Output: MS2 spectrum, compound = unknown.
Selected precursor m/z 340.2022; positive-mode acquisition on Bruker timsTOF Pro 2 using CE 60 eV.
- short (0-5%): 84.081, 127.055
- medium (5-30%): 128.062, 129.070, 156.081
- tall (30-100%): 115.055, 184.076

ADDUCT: [M+H]+
FORMULA: C20H25N3O2
SMILES: CCNC(=O)C1CCCN(C(=O)c2ccc(-c3ccccc3)n2C)C1
NAME: N-ethyl-1-(1-methyl-5-phenyl-1H-pyrrole-2-carbonyl)piperidine-3-carboxamide
